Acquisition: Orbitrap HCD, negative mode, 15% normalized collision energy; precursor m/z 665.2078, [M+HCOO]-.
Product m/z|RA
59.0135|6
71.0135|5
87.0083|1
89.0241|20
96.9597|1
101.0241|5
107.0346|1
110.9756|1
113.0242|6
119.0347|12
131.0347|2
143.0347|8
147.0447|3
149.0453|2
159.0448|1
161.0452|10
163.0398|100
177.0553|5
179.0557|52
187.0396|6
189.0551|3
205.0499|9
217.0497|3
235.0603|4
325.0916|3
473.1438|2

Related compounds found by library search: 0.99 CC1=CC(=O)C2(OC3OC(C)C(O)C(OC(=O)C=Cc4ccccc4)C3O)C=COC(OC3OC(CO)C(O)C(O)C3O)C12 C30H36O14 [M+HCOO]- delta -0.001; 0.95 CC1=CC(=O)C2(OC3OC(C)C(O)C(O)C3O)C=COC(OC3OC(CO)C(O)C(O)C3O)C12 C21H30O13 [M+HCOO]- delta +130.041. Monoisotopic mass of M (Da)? 620.2105. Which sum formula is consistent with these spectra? C30H36O14. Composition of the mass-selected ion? C31H37O16-. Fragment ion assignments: 179.0557 C6H11O6-; 163.0398 C9H7O3-; 89.0241 C3H5O3-. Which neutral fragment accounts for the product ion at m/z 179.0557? C25H26O10. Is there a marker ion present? 113.0242 = hexuronic-acid or hexose ring fragment, 59.0135 = acetate or sugar cross-ring ion. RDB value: 13. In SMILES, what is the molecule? c1ccc(C=CC(=O)OC2C(OC34C=COC(OC5OC(CO)C(O)C(O)C5O)C3C(C)=CC4=O)OC(C)C(O)C2O)cc1.
